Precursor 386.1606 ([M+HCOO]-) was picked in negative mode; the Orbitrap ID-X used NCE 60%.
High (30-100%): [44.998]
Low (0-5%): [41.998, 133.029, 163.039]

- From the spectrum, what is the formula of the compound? C20H23NO4
- Which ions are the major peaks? 44.998 CHO2-
- Top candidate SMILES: CCC(C(=O)NCCC(O)c1ccc2c(c1)OCO2)c1ccccc1
